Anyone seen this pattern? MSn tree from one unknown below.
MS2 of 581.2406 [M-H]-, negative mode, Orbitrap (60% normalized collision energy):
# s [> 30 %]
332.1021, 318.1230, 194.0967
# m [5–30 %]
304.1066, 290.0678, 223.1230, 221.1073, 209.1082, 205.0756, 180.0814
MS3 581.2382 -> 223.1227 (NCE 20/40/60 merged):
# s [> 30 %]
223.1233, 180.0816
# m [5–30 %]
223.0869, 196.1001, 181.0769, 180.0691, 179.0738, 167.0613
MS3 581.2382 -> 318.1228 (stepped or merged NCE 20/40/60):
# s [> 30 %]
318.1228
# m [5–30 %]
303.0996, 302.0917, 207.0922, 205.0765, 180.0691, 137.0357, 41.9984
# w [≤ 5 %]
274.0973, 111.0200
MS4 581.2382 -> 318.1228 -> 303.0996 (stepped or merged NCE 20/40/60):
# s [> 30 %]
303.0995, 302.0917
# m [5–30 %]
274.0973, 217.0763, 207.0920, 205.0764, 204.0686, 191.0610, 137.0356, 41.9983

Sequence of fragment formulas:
C33H33N4O6- -(C18H18N2O6)-> C15H15N2-
C33H33N4O6- -(C14H17NO4)-> C19H16N3O2- -(CH3)-> C18H13N3O2-
formula: C33H34N4O6
smiles: COC1C2(O)C(=O)N3C=CC(C)(C)c4[nH]c5ccccc5c4C=C3C(=O)N2C23C(CO)C(C)(C)N2c2ccccc2C13O
name: Okaramine D
